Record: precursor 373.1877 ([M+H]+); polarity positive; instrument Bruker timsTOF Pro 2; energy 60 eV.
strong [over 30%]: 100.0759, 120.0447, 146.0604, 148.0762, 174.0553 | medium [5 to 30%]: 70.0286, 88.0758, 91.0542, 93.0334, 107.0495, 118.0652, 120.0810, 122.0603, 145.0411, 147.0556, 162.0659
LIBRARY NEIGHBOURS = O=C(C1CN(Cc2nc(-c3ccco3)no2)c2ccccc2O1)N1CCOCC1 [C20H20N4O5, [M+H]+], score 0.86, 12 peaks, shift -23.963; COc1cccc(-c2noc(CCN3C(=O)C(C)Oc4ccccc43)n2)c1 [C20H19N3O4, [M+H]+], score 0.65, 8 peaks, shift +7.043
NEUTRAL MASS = 372.1798
CANDIDATE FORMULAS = C19H24N4O4 (+1.8 ppm), C18H27F2N2O2P (+7.0 ppm), C15H20N10O2 (+9.0 ppm), C17H31F3OS2 (+9.6 ppm); 73 CHNOPSFCl formulas within 10 ppm
FORMULA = C19H24N4O4
PRECURSOR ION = C19H25N4O4+
SMILES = c1(CN2CC(C(=O)N3CCOCC3)Oc3ccccc32)noc(CCC)n1
